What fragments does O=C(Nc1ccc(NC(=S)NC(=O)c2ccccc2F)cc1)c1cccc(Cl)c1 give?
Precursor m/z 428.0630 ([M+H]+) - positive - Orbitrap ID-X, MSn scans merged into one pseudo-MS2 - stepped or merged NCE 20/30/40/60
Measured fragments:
44.0131/22 [CH2NO+],51.0229/2,74.0150/7,75.0228/59 [C6H3+],95.0291/12 [C6H4F+],97.0446/5 [C6H6F+],107.0602/5 [C6H7N2+],110.9897/13,110.9995/3 [C6H4Cl+],113.0397/23,123.0239/100 [C7H4FO+],123.0352/36,129.0100/9,138.9944/46 [C7H4ClO+],139.0056/11,140.0504/87 [C7H7FNO+],149.0164/5,247.0633/34 [C13H12ClN2O+],289.0199/30 [C14H10ClN2OS+],428.0629/7 [C21H16ClFN3O2S+]
